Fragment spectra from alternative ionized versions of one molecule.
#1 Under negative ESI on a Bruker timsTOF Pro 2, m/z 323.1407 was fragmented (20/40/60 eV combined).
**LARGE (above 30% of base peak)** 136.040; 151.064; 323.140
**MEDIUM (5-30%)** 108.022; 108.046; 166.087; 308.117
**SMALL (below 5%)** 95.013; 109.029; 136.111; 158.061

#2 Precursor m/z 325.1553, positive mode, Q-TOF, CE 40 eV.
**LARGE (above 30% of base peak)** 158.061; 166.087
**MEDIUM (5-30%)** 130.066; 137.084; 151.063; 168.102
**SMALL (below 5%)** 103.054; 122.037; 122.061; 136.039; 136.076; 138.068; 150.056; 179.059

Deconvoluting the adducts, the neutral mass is 324.1480 from 323.1407 as [M-H]-; 324.1480 from 325.1553 as [M+H]+.
1. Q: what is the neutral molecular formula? C19H20N2O3
2. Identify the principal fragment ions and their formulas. from the [M+H]+ precursor, 168.102 C9H14NO2+; 166.087 C9H12NO2+; 158.061 C10H8NO+; 137.084 C8H11NO+; 130.066 C9H8N+
3. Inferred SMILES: COc1ccc(N(C)C(=O)c2c(C)[nH]c3ccccc23)cc1OC
